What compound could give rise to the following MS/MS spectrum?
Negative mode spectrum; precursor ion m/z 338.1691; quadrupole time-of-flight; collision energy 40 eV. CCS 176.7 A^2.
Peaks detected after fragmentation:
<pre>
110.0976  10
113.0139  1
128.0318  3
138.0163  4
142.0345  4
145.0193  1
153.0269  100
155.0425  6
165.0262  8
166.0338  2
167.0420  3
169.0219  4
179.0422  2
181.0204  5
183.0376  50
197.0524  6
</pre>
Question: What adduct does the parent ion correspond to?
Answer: [M-H]-
Question: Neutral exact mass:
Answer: 339.1758
Question: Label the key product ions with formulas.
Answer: 183.0376 C8H5F2N2O-; 153.0269 C7H3F2N2-; 110.0976 C7H12N-
Question: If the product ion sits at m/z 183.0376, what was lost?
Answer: C9H17NO
Question: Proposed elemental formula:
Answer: C17H23F2N3O2
Question: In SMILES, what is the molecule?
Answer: CC(=O)Nc1cc(F)c(F)cc1NCC(=O)N1C(C)CCCC1C
